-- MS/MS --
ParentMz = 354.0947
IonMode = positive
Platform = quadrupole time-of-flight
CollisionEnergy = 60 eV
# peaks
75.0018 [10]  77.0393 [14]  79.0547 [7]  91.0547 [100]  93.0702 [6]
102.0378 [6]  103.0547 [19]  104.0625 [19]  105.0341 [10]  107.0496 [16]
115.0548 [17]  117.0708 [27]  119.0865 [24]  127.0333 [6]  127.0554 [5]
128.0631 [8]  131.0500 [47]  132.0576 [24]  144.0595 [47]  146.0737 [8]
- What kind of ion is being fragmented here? [M+H]+
- Assigned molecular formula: C15H19N3O3S2
- Identify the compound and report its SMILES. CC(C)c1nnc(NS(=O)(=O)c2cccc3c2OC(C)(C)C3)s1
